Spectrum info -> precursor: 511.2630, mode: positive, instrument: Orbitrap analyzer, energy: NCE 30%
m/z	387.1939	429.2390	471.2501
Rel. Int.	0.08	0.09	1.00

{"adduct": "[M+H]+", "formula": "C27H32F2N6O2", "precursor_ion": "C27H33F2N6O2+", "smiles": "CC(=O)N1CCc2c(c(N3CCCc4cc(-c5cnn(C)c5)c(C(F)F)cc43)nn2C2CCOCC2)C1"}
